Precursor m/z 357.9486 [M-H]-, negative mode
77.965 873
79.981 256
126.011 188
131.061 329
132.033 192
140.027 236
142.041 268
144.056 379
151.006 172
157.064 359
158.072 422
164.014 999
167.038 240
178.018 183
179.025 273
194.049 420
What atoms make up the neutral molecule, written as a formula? C9H11Cl2N3O4S2
What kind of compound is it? Organoheterocyclic compounds > Thiadiazines > Benzothiadiazines
SMILES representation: CN1C(CCl)Nc2cc(Cl)c(S(N)(=O)=O)cc2S1(=O)=O
Title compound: methyclothiazide
Which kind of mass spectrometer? Orbitrap ID-X
Collision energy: 60% (normalized)
